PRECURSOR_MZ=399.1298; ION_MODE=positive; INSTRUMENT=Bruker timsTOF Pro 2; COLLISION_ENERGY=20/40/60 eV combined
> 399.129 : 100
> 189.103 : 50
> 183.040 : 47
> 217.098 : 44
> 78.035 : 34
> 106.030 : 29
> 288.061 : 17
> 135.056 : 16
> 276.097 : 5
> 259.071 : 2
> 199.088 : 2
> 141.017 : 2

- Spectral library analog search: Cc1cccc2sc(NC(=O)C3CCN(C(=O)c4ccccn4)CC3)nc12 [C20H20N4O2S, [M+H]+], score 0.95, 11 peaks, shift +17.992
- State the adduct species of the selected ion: [M+H]+
- Formulas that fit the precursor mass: C15H14F4N8O (-0.4 ppm), C20H19FN4O2S (+3.1 ppm), C16H28ClO7P (-9.0 ppm), C16H19F5N2O4 (-10.0 ppm); 178 CHNOPSFCl formulas within 10 ppm
- Top-ranked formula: C20H19FN4O2S
- Which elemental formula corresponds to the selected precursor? C20H20FN4O2S+
- What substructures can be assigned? amide; benzene ring; pyridine; piperidine; thiazole; aryl fluoride
- Annotated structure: Cc1c(F)ccc2sc(NC(=O)C3CCN(C(=O)c4ccccn4)CC3)nc12
